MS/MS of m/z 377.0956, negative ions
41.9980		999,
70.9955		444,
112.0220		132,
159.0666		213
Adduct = [M+Cl]-
Formula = C16H18N6OS
Fragments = 112.0220 C5H6NS-, 41.9980 CNO-
Diagnostic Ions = 41.9980 = cyanate
Smiles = Cc1nc(C)c(C(=O)NCCNc2cc(-n3cccc3)ncn2)s1
Instrument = Orbitrap ID-X
Collision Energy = NCE 60%
